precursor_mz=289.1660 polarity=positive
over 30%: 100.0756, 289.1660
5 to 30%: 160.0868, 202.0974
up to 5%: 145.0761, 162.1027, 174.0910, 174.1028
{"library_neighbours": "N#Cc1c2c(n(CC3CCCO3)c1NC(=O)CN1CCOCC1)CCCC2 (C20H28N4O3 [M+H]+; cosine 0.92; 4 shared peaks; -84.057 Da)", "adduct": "[M+H]+", "formula": "C15H20N4O2", "precursor_ion": "C15H21N4O2+", "fragments": "202.0974 C11H12N3O+, 174.1028 C10H12N3+, 160.0868 C9H10N3+, 100.0756 C5H10NO+", "groups": "amide, tertiary amine, benzene ring, morpholine, imidazole", "smiles": "Cn1c(CNC(=O)CN2CCOCC2)nc2ccccc21", "instrument": "Orbitrap ID-X", "collision_energy": "20% (normalized)"}
